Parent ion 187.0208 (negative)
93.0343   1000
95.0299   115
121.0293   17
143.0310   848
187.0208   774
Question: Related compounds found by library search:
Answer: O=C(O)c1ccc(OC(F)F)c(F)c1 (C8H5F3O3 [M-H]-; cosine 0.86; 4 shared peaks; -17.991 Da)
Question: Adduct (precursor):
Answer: [M-H]-
Question: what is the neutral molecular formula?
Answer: C8H6F2O3
Question: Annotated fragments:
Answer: 143.0310 C7H5F2O-, 95.0299 C6H4F-, 93.0343 C6H5O-
Question: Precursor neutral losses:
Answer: CO2 (carbon dioxide) to 143.0310
Question: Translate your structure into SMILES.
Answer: O=C(O)c1cccc(OC(F)F)c1
Question: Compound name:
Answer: 3-(Difluoromethoxy)benzoic acid
Question: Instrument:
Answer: Orbitrap ID-X
Question: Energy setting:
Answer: 20% (normalized)
